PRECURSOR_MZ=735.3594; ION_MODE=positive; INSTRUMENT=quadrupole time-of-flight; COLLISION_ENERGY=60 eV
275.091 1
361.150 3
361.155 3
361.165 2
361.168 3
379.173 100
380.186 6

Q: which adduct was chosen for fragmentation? [2M+Na]+. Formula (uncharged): C19H24N4O3. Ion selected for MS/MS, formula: C38H48N8NaO6+. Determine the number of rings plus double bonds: 10. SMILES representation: COC1CCCCN(CC(=O)Nc2cn(C)nc2-c2ccccc2)C1=O.
